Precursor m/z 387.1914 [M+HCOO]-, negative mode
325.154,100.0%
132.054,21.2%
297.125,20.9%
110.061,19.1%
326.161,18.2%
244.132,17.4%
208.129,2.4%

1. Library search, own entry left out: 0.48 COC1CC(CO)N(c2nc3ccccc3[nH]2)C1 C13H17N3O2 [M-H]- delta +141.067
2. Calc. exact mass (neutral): 342.1943
3. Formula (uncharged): C20H26N2O3
4. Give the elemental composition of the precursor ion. C21H27N2O5-
5. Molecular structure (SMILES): COc1cccc(C2(NC(=O)C3CCCN(C(=O)C4CC4)C3)CC2)c1
6. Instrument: Bruker timsTOF Pro 2
7. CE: 40 eV
8. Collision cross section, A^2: 193.3
